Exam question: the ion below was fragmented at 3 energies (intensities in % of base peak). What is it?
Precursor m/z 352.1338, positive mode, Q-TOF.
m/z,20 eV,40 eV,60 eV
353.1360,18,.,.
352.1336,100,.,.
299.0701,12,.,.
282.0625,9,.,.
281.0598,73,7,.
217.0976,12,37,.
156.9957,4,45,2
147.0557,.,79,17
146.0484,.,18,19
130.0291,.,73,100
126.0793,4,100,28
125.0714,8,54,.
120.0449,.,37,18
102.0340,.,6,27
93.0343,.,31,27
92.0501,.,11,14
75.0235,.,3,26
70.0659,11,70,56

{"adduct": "[M+H]+", "fragments": "299.0701 C15H13N3O2S+; 281.0598 C12H13N2O4S+; 217.0976 C12H13N2O2+; 156.9957 C6H5O3S+; 147.0557 C8H7N2O+; 146.0484 C8H6N2O+; 126.0793 C6H10N2O+; 125.0714 C6H9N2O+", "formula": "C16H21N3O4S", "name": "2-(propan-2-yl)-5-{[4-(pyrrolidine-1-sulfonyl)phenoxy]methyl}-1,3,4-oxadiazole", "smiles": "CC(C)c1nnc(COc2ccc(S(=O)(=O)N3CCCC3)cc2)o1"}
